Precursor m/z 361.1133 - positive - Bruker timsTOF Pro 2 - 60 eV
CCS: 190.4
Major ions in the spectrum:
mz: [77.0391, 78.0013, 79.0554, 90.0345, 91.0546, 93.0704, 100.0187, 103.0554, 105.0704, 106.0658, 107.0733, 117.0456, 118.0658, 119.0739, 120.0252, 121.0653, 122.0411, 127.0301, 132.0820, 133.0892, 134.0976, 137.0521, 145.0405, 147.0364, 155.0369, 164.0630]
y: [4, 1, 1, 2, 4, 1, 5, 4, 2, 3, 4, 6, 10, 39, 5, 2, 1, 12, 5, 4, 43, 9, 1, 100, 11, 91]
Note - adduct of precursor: [M+H]+
Mass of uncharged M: 360.1056
Write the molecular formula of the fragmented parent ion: C17H18FN4O2S+
Assigned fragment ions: 164.0630 C8H7FN3+, 147.0364 C8H4FN2+, 91.0546 C7H7+, 77.0391 C6H5+
What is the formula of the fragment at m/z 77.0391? C6H5+
Which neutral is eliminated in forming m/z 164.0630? C9H11NO2S
Diagnostic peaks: 91.0546 = benzyl/tropylium; 77.0391 = phenyl
What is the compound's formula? C17H17FN4O2S
Ring/double-bond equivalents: 11
Which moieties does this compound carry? sulfonamide; benzene ring; pyrimidine; aryl fluoride
Q: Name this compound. 4-{1-[(8-fluoroquinazolin-4-yl)amino]ethyl}-N-methylbenzene-1-sulfonamide
Suggested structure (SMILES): C(C)(Nc1ncnc2c(F)cccc12)c1ccc(S(=O)(=O)NC)cc1
